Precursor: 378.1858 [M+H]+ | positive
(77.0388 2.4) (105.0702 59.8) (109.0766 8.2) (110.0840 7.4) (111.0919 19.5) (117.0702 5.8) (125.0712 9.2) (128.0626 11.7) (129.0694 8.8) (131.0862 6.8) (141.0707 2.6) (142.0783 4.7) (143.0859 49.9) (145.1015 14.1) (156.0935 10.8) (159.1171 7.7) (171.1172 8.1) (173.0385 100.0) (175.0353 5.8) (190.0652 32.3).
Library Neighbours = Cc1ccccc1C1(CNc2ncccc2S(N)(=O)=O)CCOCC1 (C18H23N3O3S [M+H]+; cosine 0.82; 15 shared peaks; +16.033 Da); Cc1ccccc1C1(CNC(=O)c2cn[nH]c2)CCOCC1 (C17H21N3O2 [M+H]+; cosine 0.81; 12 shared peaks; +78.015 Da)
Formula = C19H27N3O3S
Fragments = 145.1015 C11H13+, 143.0859 C11H11+, 128.0626 C10H8+, 111.0919 C6H11N2+, 105.0702 C8H9+
Smiles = Cc1ccccc1C1(CNS(=O)(=O)c2c(C)nn(C)c2C)CCOCC1
Instrument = Bruker timsTOF Pro 2
Collision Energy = 40 eV
Ccs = 183.6
